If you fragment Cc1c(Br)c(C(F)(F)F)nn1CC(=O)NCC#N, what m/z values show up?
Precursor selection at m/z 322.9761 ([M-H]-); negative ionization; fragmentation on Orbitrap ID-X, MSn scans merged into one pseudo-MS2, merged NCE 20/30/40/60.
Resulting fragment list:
# above 30% of base peak
41.998 [CNO-], 295.965 [C8H6BrF3N3O-]
# 5-30%
78.919 [Br-], 226.944 [C5H3BrF3N2-], 322.976 [C9H7BrF3N4O-]
